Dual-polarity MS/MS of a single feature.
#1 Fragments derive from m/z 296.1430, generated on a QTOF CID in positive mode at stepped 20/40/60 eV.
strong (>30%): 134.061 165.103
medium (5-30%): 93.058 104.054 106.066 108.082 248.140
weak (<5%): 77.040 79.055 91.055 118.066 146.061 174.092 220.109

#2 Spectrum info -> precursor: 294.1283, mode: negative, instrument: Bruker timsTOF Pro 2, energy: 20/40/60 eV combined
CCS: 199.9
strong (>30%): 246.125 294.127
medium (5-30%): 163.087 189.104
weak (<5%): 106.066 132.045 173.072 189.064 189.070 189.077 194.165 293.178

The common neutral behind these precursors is 295.1357 from 296.1430 as [M+H]+, 295.1356 from 294.1283 as [M-H]-.
Which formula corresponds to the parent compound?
C14H21N3O2S
Exercise: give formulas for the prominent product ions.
from the [M-H]- precursor, 246.125 C13H16N3O2-, 163.087 C9H11N2O-, 132.045 C8H6NO-, 106.066 C7H8N-
Give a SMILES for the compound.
CNC(=O)c1ccc(NC(=O)C(N)CCSC)c(C)c1
